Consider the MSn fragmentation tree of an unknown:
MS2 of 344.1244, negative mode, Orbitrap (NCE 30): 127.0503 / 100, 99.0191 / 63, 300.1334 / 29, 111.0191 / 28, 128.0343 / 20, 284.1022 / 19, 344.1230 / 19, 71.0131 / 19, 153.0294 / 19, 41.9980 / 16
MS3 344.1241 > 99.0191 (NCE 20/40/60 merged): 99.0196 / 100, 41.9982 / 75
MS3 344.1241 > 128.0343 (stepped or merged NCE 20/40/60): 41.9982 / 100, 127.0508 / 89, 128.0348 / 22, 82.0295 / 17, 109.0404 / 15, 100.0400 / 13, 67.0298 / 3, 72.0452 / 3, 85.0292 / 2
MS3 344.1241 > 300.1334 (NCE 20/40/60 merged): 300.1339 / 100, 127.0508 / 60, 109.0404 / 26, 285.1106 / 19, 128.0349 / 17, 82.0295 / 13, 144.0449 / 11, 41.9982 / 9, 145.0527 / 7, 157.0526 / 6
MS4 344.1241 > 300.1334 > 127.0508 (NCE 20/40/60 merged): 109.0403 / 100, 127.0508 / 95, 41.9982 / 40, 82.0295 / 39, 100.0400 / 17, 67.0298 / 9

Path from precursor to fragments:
C17H18N3O5- -(C14H15NO3)-> C3H3N2O2-
C17H18N3O5- -(C12H12N2O2)-> C5H6NO3-
C17H18N3O5- -(CO2)-> C16H18N3O3- -(C11H11NO)-> C5H7N2O2-
ADDUCT	[M-H]-
FORMULA	C17H19N3O5
SMILES	[nH]1cc(CCN2C(=O)NC(CCC(=O)O)C2=O)c2cc(OC)ccc12
